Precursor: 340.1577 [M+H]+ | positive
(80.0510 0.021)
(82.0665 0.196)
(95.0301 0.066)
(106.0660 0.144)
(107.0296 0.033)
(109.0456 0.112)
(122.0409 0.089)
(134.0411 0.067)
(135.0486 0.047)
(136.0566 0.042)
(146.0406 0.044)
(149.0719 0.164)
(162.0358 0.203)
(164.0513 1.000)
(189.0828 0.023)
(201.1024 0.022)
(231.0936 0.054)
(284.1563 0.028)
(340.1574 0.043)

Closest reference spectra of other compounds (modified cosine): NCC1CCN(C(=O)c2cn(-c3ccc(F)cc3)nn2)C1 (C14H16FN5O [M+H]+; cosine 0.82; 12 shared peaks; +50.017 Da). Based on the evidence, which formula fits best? C18H18FN5O. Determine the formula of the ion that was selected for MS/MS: C18H19FN5O+. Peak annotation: 149.0719 C8H9N2O+; 109.0456 C7H6F+; 95.0301 C6H4F+; 82.0665 C5H8N+. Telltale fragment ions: 109.0456 = fluorobenzyl. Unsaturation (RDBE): 12. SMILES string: O=C(c1cn(-c2ccc(F)cc2)nn1)N1CCC(n2cccc2)CC1. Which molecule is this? 1-[1-(4-fluorophenyl)-1H-1,2,3-triazole-4-carbonyl]-4-(1H-pyrrol-1-yl)piperidine. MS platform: Bruker timsTOF Pro 2. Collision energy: stepped 20/40/60 eV. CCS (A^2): 181.8.
